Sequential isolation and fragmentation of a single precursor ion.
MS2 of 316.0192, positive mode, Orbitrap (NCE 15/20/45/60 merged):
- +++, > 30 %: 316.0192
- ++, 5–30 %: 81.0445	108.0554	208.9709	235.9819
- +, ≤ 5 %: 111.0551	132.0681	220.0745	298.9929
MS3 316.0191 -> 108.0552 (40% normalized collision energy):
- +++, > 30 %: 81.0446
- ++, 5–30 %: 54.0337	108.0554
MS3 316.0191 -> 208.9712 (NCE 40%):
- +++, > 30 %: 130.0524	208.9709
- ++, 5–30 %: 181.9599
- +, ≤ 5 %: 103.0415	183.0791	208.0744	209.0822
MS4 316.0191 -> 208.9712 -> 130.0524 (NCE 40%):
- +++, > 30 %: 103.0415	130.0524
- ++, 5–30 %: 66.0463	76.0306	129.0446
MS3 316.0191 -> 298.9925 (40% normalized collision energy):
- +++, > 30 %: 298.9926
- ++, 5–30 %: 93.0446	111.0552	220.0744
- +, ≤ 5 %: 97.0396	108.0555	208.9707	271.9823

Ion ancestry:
C13H11BrN5+ -(C8H5BrN2)-> C5H6N3+
C13H11BrN5+ -(C5H5N3)-> C8H6BrN2+ -(Br)-> C8H6N2+
C13H11BrN5+ -(H3N)-> C13H8BrN4+
Adduct	[M+H]+
Formula	C13H10BrN5
Smiles	Brc1ccc2ncnc(NCc3ncccn3)c2c1
